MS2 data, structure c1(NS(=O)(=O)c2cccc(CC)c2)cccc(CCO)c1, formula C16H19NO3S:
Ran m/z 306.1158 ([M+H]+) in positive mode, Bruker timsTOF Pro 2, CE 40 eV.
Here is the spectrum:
strong (>30%): 94.065 106.065 107.073 119.073 137.084
medium (5-30%): 118.066 194.097 208.112
